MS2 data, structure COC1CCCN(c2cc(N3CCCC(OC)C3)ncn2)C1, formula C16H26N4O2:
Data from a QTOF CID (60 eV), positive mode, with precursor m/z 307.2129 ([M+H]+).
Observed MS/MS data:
m/z, intensité (%), attribution
107.0608, 14, 
132.0573, 30, C7H6N3+
133.0696, 26, 
147.0706, 21, 
149.0811, 22, C7H9N4+
159.0678, 20, C8H7N4+
160.0877, 14, C9H10N3+
161.0838, 61, C8H9N4+
163.0985, 13, C8H11N4+
173.0834, 21, C9H9N4+
175.0993, 14, C9H11N4+
187.0983, 83, C10H11N4+
189.1144, 36, C10H13N4+
215.1294, 100, C12H15N4+
221.1407, 19, C11H17N4O+
247.1558, 88, C13H19N4O+
